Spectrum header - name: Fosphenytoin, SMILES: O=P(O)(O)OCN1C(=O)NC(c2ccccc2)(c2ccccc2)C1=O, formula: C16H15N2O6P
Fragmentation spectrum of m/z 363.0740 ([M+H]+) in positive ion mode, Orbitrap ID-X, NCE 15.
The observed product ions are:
TALL:
237.102 [C15H13N2O+]
MEDIUM:
194.097 [C14H12N+]	283.108 [C16H15N2O3+]	265.097 [C16H13N2O2+]	216.114
SHORT:
91.054 [C7H7+]	208.076 [C14H10NO+]
